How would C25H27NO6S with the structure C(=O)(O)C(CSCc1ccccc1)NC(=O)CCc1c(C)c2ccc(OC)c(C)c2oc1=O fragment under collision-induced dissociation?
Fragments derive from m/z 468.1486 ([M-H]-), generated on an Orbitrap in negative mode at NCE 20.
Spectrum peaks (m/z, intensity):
123.0264 100 C7H7S-
300.1219 26 C17H18NO4-
231.1008 26 C14H15O3-
257.0802 7 C15H13O4-
136.0393 4
